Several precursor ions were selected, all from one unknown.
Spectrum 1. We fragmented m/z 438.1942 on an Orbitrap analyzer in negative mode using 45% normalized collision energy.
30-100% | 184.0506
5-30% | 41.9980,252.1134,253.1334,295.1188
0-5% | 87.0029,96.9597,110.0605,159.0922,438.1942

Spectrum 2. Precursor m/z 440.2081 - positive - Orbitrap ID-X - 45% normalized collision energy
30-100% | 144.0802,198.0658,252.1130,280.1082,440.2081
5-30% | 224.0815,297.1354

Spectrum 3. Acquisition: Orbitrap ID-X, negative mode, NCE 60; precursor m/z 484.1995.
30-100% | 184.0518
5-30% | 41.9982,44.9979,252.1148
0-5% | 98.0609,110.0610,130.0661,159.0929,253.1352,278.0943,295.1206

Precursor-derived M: 439.2015 from 438.1942 as [M-H]-; 439.2008 from 440.2081 as [M+H]+; 439.2013 from 484.1995 as [M+HCOO]-.
Question: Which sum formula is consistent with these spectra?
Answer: C26H25N5O2
Question: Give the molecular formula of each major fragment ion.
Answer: from the [M+H]+ precursor, 297.1354 C16H17N4O2+; 280.1082 C16H14N3O2+; 252.1130 C15H14N3O+; 198.0658 C11H8N3O+; 144.0802 C10H10N+
Question: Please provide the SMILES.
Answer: O=C(NCCc1c[nH]c2ccccc12)C1CCN(c2ncnc3c2oc2ccccc23)CC1
